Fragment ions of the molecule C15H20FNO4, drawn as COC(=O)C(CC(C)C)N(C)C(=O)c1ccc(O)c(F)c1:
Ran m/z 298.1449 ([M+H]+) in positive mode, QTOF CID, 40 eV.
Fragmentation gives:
Peak m/z	norm. int.	Annotation
139.0196	999	C7H4FO2+
100.1127	242	C6H14N+
111.0248	190	C6H4FO+
83.0298	81	C5H4F+
160.1338	29	C8H18NO2+
CCS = 244.4
